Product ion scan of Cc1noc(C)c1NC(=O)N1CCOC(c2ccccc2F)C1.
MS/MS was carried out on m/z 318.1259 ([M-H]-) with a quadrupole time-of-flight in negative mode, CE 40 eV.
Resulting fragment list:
- up to 5%: 130.0652 [C9H8N-],128.0496 [C9H6N-],150.0717 [C9H9FN-],109.0437
- 5 to 30%: 138.0431 [C6H6N2O2-],123.0201 [C5H3N2O2-],98.0248 [C4H4NO2-],125.0402,75.0244 [C6H3-],84.0464 [C4H6NO-],137.0403 [C8H6FO-]
- over 30%: 95.0308 [C6H4F-]
CCS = 177.6
